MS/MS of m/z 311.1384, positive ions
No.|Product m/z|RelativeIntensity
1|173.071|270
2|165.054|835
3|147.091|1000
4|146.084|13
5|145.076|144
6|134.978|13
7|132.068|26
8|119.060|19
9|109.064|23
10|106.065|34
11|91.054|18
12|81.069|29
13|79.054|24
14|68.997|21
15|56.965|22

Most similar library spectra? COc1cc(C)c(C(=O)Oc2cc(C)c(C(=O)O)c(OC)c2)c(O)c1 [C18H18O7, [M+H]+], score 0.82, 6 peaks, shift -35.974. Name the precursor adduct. [M+H]+. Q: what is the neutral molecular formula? C18H18N2O3. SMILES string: Oc1cc(O)c(CC)cc1C(=O)Cc1nc2ccccc2n1C. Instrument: Orbitrap ID-X. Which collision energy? NCE 60.
